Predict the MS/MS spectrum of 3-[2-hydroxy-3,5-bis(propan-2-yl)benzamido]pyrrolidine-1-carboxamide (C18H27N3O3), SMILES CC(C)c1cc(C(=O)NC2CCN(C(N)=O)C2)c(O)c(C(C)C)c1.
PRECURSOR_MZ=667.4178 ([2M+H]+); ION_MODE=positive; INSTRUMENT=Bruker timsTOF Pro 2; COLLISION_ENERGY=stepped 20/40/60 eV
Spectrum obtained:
113.071, 2 | 130.098, 4 | 205.123, 59 | 291.207, 3 | 317.186, 65 | 334.213, 100
Collision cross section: 252.8
